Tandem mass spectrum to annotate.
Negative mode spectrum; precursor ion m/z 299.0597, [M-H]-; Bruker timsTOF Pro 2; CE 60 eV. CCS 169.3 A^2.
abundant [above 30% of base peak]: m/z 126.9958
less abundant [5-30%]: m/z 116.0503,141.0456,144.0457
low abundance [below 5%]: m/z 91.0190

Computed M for [M-H]-: 299.0597 + 1.0073 = 300.0670
Taking C16H13ClN2O2 from the 56 candidates at 10 ppm (+1.4 ppm error, RDBE 11).
Sub-formulas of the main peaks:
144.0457 C9H6NO-, loss of C7H6ClNO
141.0456 C9H5N2-, loss of C7H7ClO2
126.9958 C6H4ClO-, loss of C10H8N2O
116.0503 C8H6N-, loss of C8H6ClNO2
91.0190 C6H3O-, loss of C10H9ClN2O
Assign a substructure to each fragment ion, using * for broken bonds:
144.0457 *CC(=O)Nc1ccccc1C*
126.9958 *Oc1cccc(Cl)c1
116.0503 *c1ccccc1CC#N
91.0190 *Oc1cccc(*)c1
Result: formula C16H13ClN2O2, SMILES N#CCc1ccccc1NC(=O)COc1cccc(Cl)c1
